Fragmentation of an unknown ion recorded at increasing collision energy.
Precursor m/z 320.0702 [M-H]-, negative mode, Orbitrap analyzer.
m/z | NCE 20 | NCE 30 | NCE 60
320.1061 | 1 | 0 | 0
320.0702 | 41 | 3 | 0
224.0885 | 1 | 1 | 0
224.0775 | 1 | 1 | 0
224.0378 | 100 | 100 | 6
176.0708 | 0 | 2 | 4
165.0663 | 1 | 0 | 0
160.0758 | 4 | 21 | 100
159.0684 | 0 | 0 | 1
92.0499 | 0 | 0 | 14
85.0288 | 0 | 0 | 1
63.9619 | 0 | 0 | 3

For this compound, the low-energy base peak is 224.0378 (C10H10NO3S-) and the high-energy base peak is 160.0758 (C10H10NO-).
FRAGMENTS	224.0378 C10H10NO3S-; 160.0758 C10H10NO-; 92.0499 C6H6N-
FORMULA	C14H15N3O4S
SMILES	Cc1cc(NS(=O)(=O)c2ccc(NC(=O)C3CC3)cc2)no1
